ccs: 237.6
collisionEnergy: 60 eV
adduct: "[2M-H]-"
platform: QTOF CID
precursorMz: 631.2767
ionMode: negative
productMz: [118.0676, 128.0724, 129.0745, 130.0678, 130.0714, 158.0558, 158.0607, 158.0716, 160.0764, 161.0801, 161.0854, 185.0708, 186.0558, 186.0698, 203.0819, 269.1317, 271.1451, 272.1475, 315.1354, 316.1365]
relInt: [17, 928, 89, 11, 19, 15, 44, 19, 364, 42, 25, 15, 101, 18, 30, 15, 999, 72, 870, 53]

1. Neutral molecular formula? C17H20N2O4
2. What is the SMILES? O=C(O)C1CCCN(C(=O)CN2C(=O)CCc3ccccc32)C1
3. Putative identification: 1-[2-(2-oxo-1,2,3,4-tetrahydroquinolin-1-yl)acetyl]piperidine-3-carboxylic acid
